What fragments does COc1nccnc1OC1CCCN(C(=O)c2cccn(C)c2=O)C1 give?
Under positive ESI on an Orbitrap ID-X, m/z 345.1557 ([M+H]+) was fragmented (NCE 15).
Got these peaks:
S [> 30 %] at m/z 219.1131.
M [5–30 %] at m/z 154.0498 / 165.0659 / 345.1550.
W [≤ 5 %] at m/z 136.0403.
